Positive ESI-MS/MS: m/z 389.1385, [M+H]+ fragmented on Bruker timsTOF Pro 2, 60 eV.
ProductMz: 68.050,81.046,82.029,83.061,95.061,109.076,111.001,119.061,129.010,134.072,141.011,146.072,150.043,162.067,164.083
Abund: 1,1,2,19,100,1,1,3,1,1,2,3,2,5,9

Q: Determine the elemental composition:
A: C19H21ClN4O3
Q: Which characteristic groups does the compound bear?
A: amide; benzene ring; pyrazole; aryl chloride
Q: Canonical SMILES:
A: CCC(CNC(=O)c1cc(Cn2cc(C)cn2)on1)Oc1ccccc1Cl
